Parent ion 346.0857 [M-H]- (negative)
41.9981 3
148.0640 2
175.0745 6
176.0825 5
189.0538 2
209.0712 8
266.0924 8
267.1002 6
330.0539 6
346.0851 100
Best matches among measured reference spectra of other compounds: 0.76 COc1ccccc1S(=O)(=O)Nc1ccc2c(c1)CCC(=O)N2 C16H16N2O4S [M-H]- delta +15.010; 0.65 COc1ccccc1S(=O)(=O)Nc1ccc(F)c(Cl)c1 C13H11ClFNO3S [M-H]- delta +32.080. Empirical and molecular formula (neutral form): C16H17N3O4S. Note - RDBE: 10. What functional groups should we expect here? methoxy; aniline nitrogen; sulfonamide; urea; benzene ring. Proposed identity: PFI-1. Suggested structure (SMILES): COc1ccccc1S(=O)(=O)Nc1ccc2c(c1)CN(C)C(=O)N2. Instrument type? Orbitrap ID-X. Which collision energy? merged NCE 20/45/60.
